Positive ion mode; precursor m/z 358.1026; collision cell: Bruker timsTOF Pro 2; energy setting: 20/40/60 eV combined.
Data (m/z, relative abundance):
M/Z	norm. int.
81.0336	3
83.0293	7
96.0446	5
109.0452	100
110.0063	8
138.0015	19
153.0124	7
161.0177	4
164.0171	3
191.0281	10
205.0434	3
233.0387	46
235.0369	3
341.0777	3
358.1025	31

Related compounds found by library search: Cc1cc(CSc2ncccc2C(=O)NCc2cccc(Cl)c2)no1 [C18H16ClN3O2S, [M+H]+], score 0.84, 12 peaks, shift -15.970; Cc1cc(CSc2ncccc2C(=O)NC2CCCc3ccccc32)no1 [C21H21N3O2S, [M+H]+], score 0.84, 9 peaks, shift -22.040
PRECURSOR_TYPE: [M+H]+
Formula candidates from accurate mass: C10H18ClF2N7OS (+0.9 ppm), C9H18F2N7O2PS (+1.4 ppm), C18H16FN3O2S (+1.7 ppm), C14H25Cl2NO3S (+5.9 ppm), C11H16F4N5O2P (-6.9 ppm); 102 CHNOPSFCl formulas within 10 ppm
Elemental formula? C18H16FN3O2S
Give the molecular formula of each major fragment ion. 341.0777 C18H14FN2O2S+; 233.0387 C11H9N2O2S+; 110.0063 C5H4NS+; 109.0452 C7H6F+; 96.0446 C5H6NO+
From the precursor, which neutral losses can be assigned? H3N (ammonia) to 341.0777
Any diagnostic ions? 109.0452 = fluorobenzyl
Elucidated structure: Cc1cc(CSc2ncccc2C(=O)NCc2ccc(F)cc2)no1
Compound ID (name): N-[(4-fluorophenyl)methyl]-2-{[(5-methyl-1,2-oxazol-3-yl)methyl]sulfanyl}pyridine-3-carboxamide
